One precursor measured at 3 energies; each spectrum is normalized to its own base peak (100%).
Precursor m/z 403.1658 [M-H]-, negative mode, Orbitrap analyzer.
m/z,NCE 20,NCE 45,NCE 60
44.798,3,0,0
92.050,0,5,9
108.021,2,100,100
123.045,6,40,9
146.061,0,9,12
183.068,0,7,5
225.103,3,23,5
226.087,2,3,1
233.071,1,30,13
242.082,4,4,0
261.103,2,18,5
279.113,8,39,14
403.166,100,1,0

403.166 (C24H23N2O4-) dominates at low energy and 108.021 (C6H4O2-) at high energy.
Fragments	279.113 C17H15N2O2-, 261.103 C17H13N2O-, 233.071 C15H9N2O-, 225.103 C14H13N2O-, 146.061 C9H8NO-, 123.045 C7H7O2-, 108.021 C6H4O2-
Formula	C24H24N2O4
Smiles	COc1ccc(OC(C)C(=O)Nc2ccccc2C(=O)NCc2ccccc2)cc1
